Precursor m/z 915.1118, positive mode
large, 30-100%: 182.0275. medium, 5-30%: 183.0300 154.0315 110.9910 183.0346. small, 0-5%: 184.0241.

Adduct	[2M+H]+
Neutral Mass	457.0533
Formula	C18H20ClN3O5S2
Precursor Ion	C36H41Cl2N6O10S4+
Smiles	CN(CC(=O)Nc1ccc(Cl)c(S(=O)(=O)N2CCOCC2)c1)C(=O)c1cccs1
Instrument	Bruker timsTOF Pro 2
Collision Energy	40 eV
Ccs	278.1
